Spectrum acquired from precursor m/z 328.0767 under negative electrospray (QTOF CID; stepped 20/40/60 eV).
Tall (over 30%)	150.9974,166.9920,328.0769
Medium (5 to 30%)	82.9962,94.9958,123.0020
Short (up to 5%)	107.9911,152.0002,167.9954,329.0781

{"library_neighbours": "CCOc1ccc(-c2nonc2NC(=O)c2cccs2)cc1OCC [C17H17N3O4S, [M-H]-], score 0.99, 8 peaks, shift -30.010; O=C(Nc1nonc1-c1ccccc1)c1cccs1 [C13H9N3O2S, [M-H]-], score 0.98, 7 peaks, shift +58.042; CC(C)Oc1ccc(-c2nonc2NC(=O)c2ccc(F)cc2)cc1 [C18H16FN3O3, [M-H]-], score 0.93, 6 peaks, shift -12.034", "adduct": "[M-H]-", "candidate_formulas": "C16H15N3O3S (+1.7 ppm), C13H13F6NO2 (-3.3 ppm), C11H15F4N3O2S (+5.7 ppm), C16H12FN3O4 (+8.5 ppm); 70 CHNOPSFCl formulas within 10 ppm", "formula": "C16H15N3O3S", "fragments": "94.9958 C5H3S-, 82.9962 C4H3S-", "smiles": "CC(C)Oc1ccc(-c2nonc2NC(=O)c2cccs2)cc1"}
